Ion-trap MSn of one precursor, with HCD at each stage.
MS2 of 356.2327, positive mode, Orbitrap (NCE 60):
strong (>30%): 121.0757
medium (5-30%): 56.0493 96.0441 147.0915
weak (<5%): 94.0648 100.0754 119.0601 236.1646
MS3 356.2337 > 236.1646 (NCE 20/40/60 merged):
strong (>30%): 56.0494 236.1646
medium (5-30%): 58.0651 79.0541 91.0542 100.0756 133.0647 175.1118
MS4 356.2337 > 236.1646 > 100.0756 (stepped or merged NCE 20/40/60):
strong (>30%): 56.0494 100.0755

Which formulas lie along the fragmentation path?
C21H30N3O2+ -(C7H8N2)-> C14H22NO2+ -(C9H12O)-> C5H10NO+
{"adduct": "[M+H]+", "formula": "C21H29N3O2", "smiles": "CCCc1ccc(OCC(O)CN2CCN(c3ccccn3)CC2)cc1"}
